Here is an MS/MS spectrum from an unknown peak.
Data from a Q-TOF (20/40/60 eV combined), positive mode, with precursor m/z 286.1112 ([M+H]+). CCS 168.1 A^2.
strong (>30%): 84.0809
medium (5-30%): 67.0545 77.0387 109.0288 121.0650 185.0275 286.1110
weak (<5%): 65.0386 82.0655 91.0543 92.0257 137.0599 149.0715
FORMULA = C13H19NO4S
SMILES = CCOc1ccc(S(=O)(=O)NCC2CCCO2)cc1
